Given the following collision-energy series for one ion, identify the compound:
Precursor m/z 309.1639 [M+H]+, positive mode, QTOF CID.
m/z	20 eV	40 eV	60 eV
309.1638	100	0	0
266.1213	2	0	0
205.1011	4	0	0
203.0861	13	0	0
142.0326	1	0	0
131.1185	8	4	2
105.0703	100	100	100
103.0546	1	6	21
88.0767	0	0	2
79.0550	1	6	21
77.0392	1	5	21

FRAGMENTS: 105.0703 C8H9+, 103.0546 C8H7+, 79.0550 C6H7+, 77.0392 C6H5+
FORMULA: C16H24N2O2S
NAME: 1-[4-(2-hydroxyethyl)piperazin-1-yl]-2-{[(4-methylphenyl)methyl]sulfanyl}ethan-1-one
SMILES: Cc1ccc(CSCC(=O)N2CCN(CCO)CC2)cc1
